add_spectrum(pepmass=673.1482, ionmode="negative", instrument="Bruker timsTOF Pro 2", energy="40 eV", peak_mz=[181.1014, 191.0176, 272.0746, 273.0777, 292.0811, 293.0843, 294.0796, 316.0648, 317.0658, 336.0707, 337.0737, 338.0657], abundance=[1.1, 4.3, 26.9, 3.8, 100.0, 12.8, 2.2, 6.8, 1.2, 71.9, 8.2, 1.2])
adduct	[2M-H]-
formula	C16H16FNO4S
smiles	O=C(O)C1CCCN(S(=O)(=O)c2ccc3ccccc3c2F)C1
name	1-[(1-fluoronaphthalen-2-yl)sulfonyl]piperidine-3-carboxylic acid
